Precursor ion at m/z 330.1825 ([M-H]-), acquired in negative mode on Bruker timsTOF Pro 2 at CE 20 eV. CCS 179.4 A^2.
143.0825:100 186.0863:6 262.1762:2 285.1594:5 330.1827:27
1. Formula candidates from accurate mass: C18H25N3O3 (+0.6 ppm), C15H26FN3O4 (-2.9 ppm), C16H30NO4P (-4.4 ppm), C10H26FN5O6 (+9.3 ppm); 23 CHNOPSFCl formulas within 10 ppm
2. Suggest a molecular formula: C18H25N3O3
3. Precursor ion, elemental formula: C18H24N3O3-
4. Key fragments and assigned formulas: 285.1594 C17H21N2O2-, 186.0863 C7H12N3O3-, 143.0825 C6H11N2O2-
5. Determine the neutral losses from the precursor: CH3NO (formamide (or NH3 + CO)) to 285.1594
6. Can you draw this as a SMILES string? NC(=O)C1CCC(CNC(=O)NC2CCCC2c2ccccc2)O1
